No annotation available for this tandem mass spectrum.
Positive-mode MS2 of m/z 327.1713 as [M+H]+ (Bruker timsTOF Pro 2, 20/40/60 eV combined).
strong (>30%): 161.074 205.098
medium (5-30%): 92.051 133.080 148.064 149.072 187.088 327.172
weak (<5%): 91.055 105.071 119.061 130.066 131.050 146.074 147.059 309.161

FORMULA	C19H22N2O3
SMILES	Cc1ccc(OCC(O)Cn2c(=O)n(C)c3ccccc32)c(C)c1
